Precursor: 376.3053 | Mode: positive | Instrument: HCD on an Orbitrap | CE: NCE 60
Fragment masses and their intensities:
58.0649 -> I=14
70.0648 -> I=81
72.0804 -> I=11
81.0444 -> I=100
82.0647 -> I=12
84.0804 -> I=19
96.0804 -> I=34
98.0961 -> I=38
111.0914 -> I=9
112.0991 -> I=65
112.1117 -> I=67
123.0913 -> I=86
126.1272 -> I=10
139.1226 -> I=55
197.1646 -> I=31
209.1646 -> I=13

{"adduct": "[M+H]+", "neutral_mass": "375.2998", "candidate_formulas": "C20H41NO5 (-1.2 ppm), C21H42FNOS (+2.4 ppm), C21H45NS2 (-3.5 ppm), C21H37N5O (-4.8 ppm)", "formula": "C21H37N5O", "fragments": "123.0913 C7H11N2+, 112.1117 C7H14N+, 112.0991 C6H12N2+, 81.0444 C4H5N2+, 70.0648 C4H8N+", "smiles": "CC(C(=O)N1CCCCCC1)N1CCCN(Cc2nccn2C(C)C)CC1"}
